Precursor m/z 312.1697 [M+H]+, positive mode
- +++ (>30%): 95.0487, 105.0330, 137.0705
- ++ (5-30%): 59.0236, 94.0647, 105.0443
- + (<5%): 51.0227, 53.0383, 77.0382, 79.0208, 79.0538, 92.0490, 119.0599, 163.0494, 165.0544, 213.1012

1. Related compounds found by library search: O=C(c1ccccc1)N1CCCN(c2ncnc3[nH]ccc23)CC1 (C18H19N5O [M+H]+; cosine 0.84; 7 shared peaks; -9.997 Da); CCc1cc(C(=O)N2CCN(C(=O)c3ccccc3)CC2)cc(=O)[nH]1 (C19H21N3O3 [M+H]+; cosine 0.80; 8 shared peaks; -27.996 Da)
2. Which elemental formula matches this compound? C18H21N3O2
3. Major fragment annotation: 137.0705 C7H9N2O+, 119.0599 C7H7N2+, 105.0443 C6H5N2+, 105.0330 C7H5O+, 94.0647 C6H8N+, 79.0538 C6H7+, 77.0382 C6H5+, 59.0236 CH3N2O+
4. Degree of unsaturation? 10
5. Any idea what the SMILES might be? CC(C)(C)N(NC(=O)Nc1ccccc1)C(=O)c1ccccc1
6. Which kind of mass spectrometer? Orbitrap ID-X
7. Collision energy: NCE 60%
